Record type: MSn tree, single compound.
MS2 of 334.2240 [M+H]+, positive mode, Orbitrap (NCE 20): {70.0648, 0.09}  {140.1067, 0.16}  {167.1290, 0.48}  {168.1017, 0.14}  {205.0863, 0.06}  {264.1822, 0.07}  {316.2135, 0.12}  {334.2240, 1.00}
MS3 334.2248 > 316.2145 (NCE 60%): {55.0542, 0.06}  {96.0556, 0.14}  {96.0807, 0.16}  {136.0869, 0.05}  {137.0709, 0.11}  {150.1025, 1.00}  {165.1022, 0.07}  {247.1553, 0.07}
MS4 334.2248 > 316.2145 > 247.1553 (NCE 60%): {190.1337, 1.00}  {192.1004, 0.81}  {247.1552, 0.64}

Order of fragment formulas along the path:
C17H28N5O2+ -(H2O)-> C17H26N5O+ -(C4H7N)-> C13H19N4O+
Formula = C17H27N5O2
Smiles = CCCC(=O)N1CCCC1C(=O)NCc1nnc2n1CCCCC2
